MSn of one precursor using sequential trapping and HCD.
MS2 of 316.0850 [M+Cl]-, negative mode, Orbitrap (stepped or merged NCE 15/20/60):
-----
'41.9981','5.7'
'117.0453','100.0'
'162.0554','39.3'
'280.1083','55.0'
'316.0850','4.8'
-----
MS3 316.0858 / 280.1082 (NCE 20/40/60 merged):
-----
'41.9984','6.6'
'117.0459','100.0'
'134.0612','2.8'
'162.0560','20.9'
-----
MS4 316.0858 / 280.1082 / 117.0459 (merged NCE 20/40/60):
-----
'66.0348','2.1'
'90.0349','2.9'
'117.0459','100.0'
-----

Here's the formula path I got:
C16H15ClN3O2-, minus ClH gives C16H14N3O2-, minus C9H9NO2 gives C7H5N2-
FORMULA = C16H15N3O2
SMILES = N#Cc1ccc(NC(=O)NCC(O)c2ccccc2)cc1
